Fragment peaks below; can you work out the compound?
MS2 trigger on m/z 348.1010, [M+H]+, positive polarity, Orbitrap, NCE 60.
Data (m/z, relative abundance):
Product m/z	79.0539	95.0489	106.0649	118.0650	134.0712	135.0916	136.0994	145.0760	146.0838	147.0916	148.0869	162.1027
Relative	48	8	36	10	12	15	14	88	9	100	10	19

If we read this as [M+H]+, the neutral should be 348.1010 - 1.0073 = 347.0937 Da.
Considering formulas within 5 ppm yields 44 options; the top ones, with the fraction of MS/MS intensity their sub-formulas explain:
C14H19F2N3OS2 -0.1 ppm, 100%
C16H17N3O4S -0.7 ppm, 100%
C14H11F2N7O2 -1.5 ppm, 100%
C13H15F2N3O6 +2.4 ppm, 100%
Fragment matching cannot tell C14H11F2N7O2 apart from C16H17N3O4S; the correct formula is C16H17N3O4S (-0.7 ppm, RDBE 10).
Peak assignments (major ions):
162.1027 C9H12N3+, loss of C7H6O4S
147.0916 C9H11N2+, loss of C7H7NO4S
145.0760 C9H9N2+, loss of C7H9NO4S
136.0994 C8H12N2+, loss of C8H6NO4S
135.0916 C8H11N2+, loss of C8H7NO4S
106.0649 C7H8N+, loss of C9H10N2O4S
79.0539 C6H7+, loss of C10H11N3O4S
Everything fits Cc1ncc2c(n1)CCC(NS(=O)(=O)c1cccc(C(=O)O)c1)C2, a C16H17N3O4S molecule.
